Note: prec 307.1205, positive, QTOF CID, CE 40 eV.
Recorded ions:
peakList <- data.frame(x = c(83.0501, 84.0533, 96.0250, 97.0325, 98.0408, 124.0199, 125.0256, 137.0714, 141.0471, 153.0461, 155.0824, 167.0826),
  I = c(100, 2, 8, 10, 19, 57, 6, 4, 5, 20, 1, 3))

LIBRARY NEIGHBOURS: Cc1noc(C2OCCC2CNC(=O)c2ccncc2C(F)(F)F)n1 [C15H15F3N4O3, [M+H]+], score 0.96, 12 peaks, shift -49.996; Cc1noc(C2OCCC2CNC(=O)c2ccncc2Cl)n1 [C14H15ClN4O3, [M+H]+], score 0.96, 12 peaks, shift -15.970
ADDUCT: [M+H]+
NEUTRAL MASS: 306.1128
FORMULA: C14H15FN4O3
FRAGMENTS: 153.0461 C7H6FN2O+, 124.0199 C6H3FNO+, 98.0408 C5H5FN+, 97.0325 C5H4FN+, 83.0501 C5H7O+
SMILES: Cc1noc(C2OCCC2CNC(=O)c2ccncc2F)n1
